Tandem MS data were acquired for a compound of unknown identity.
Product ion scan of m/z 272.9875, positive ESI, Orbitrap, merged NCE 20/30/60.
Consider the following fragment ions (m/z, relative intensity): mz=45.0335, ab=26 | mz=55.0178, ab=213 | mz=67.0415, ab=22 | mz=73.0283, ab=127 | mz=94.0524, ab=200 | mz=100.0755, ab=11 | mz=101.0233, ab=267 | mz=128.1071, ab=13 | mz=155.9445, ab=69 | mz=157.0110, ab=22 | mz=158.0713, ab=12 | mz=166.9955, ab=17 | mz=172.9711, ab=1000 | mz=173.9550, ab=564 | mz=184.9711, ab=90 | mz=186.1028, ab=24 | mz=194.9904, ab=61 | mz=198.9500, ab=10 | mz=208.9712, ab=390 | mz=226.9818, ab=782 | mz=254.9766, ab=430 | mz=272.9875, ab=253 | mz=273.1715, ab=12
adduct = [M+H]+
formula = C9H9BrN2O3
name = Bikinin
smiles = n1cc(Br)ccc1NC(=O)CCC(=O)O
